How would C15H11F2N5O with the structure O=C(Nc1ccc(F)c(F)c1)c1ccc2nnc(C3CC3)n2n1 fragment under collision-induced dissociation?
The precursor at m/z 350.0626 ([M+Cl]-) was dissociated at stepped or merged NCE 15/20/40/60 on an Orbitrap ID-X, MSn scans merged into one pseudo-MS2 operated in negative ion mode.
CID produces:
STRONG (> 30 %): 159.0674 [C8H7N4-], 314.0854 [C15H10F2N5O-] | MEDIUM (5–30 %): 64.0191, 89.0145 | WEAK (≤ 5 %): 78.0222, 132.0565
